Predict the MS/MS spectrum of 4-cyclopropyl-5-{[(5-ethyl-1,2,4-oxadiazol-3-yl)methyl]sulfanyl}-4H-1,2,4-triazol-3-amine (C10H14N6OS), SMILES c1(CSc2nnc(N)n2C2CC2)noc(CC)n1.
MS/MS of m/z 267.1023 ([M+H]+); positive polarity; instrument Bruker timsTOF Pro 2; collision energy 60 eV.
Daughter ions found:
81.0453 / 21%; 84.9861 / 31%; 98.0594 / 19%; 99.0015 / 69%; 111.0669 / 21%; 113.0170 / 14%; 116.0156 / 49%; 123.0673 / 70%; 127.0081 / 14%; 129.0235 / 17%; 141.0237 / 100%; 155.0382 / 15%
Collision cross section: 157.8
